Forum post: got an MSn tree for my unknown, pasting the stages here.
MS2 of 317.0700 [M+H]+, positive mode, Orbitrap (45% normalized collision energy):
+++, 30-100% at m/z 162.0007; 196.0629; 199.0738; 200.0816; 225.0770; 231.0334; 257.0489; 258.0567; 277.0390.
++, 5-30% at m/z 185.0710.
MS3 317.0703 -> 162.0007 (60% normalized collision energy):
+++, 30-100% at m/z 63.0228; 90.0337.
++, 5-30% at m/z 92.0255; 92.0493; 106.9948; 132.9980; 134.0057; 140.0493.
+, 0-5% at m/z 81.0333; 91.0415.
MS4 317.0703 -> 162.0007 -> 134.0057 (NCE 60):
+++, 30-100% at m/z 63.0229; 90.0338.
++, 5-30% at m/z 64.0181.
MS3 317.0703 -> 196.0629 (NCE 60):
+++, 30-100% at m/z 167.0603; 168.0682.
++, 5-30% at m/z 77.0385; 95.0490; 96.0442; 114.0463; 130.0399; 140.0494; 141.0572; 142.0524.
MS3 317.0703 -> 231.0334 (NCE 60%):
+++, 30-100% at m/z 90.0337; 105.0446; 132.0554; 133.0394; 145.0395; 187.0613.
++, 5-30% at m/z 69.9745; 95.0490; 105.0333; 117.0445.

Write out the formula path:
C14H13N4O3S+ -(C4H6O2)-> C10H7N4OS+
Formula: C14H12N4O3S
Smiles: C=CCn1c(=O)c2ccccc2n2c(SCC(=O)O)nnc12
